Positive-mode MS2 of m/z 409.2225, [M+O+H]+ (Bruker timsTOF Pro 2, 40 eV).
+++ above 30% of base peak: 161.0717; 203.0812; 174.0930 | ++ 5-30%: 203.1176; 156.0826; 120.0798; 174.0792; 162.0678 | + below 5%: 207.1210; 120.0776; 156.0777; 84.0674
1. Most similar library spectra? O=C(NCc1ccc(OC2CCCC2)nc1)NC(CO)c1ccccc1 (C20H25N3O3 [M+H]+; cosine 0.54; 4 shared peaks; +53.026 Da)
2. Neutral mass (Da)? 392.2212
3. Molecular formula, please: C23H28N4O2
4. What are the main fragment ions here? 203.1176 C12H15N2O+; 203.0812 C11H11N2O2+; 174.0930 C11H12NO+; 161.0717 C9H9N2O+; 156.0826 C11H10N+
5. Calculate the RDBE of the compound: 12
6. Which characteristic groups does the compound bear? amide, tertiary amine, benzene ring, pyrrolidine, imidazole
7. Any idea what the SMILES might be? Cn1c(=O)n(CCC(=O)NCC(c2ccccc2)N2CCCC2)c2ccccc21
